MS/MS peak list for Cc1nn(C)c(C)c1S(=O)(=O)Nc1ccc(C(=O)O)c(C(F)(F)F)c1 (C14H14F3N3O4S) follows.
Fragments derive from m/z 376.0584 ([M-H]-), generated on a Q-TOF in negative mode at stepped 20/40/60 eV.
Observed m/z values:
108.0694 <2.4>, 136.0204 <6.3>
159.0295 <4.2>, 160.0381 <6.4>
164.0152 <4.8>, 172.0317 <3.3>
173.0387 <2.1>, 184.0217 <15.5>
308.0523 <4.8>, 332.0697 <21.5>
356.0535 <11.7>, 376.0595 <100.0>
CCS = 177.8
